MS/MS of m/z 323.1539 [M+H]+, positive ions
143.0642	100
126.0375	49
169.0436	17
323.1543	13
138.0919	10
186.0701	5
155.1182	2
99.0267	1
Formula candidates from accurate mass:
C15H22N4O2S (+0.9 ppm), C17H23ClN2O2 (+5.6 ppm), C11H22N4O7 (-6.9 ppm); 38 CHNOPSFCl formulas within 10 ppm
What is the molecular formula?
C15H22N4O2S
Give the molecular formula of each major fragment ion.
169.0436 C7H9N2OS+; 143.0642 C6H11N2S+; 126.0375 C6H8NS+
Groups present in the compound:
lactam, urea, thiazole
Top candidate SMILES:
O=C1CC2(NC(=O)NCc3ncc(CC)s3)CCCCC2N1
Instrument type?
Bruker timsTOF Pro 2
Collision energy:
20 eV
CCS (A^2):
173.9
